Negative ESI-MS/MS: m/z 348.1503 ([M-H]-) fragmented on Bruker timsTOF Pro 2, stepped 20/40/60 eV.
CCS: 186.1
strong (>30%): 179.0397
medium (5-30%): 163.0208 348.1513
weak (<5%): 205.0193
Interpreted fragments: 179.0397 C7H7N4S-
How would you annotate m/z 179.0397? C7H7N4S-
Candidate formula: C16H23N5O2S
Calc. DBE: 8
Which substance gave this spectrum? 1-(1-cyclohexyl-2-hydroxyethyl)-3-{[3-(thiophen-2-yl)-1H-1,2,4-triazol-5-yl]methyl}urea
2D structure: O=C(NCc1nc(-c2cccs2)n[nH]1)NC(CO)C1CCCCC1
